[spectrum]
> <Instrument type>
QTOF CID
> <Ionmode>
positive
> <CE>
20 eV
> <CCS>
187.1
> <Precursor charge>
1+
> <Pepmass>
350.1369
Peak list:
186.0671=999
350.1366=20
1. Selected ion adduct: [M+H]+
2. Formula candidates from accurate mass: C13H26ClF2NO3S (+1.8 ppm), C17H15N7O2 (+2.6 ppm), C9H25ClN5O5P (+4.1 ppm); 74 CHNOPSFCl formulas within 10 ppm
3. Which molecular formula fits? C17H15N7O2
4. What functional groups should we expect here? amide; pyridine; furan; pyrazole
5. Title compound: 5-methyl-N-[5-(5-methylfuran-2-yl)-4H-1,2,4-triazol-3-yl]-1-(pyridin-2-yl)-1H-pyrazole-4-carboxamide
6. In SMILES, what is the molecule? c1cc(-c2nnc(NC(=O)c3cnn(-c4ccccn4)c3C)[nH]2)oc1C
